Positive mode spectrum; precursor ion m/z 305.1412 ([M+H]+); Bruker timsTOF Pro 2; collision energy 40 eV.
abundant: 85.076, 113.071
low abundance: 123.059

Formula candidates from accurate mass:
C15H17FN4O2 (+1.2 ppm), C11H22F2O7 (+1.9 ppm), C11H23ClF2N2O3 (-8.6 ppm), C17H20O5 (+9.4 ppm); 35 CHNOPSFCl formulas within 10 ppm
Chemical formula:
C15H17FN4O2
Can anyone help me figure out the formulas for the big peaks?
123.059 C8H8F+, 113.071 C5H9N2O+, 85.076 C4H9N2+
SMILES:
Cc1cc(F)ccc1Cc1noc(CN2CCNC(=O)C2)n1
